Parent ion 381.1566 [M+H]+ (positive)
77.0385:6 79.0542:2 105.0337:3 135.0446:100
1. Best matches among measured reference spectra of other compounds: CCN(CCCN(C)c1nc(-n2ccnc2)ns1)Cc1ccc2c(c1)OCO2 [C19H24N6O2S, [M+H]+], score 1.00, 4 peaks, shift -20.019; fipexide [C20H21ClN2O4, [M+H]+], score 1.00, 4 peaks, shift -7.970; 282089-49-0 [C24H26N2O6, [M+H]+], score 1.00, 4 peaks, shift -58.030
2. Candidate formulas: C17H29FO4S2 (+0.5 ppm), C11H22FN8O4P (+2.0 ppm), C20H20N4O4 (+2.3 ppm), C13H28F3N2O3PS (-4.5 ppm), C20H25FO4S (+9.4 ppm); 110 CHNOPSFCl formulas within 10 ppm
3. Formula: C20H20N4O4
4. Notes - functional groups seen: amide; benzene ring; pyridine
5. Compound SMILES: CCN(Cc1ccc2c(c1)OCO2)C(=O)CCc1nc(-c2ccccn2)no1
6. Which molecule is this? N-[(1,3-dioxaindan-5-yl)methyl]-N-ethyl-3-[3-(pyridin-2-yl)-1,2,4-oxadiazol-5-yl]propanamide
7. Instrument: Bruker timsTOF Pro 2
8. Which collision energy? 20/40/60 eV combined
9. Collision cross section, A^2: 184.8
